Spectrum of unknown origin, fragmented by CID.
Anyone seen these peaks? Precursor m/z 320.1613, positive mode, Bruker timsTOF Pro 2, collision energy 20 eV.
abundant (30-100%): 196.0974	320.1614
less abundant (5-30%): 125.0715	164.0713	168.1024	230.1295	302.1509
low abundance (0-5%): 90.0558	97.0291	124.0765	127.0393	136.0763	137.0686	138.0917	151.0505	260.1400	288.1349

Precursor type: [M+H]+. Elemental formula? C16H21N3O4. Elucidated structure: COCC(=O)N1C2CCC1C(C(=O)Nc1ccc(OC)nc1)C2.
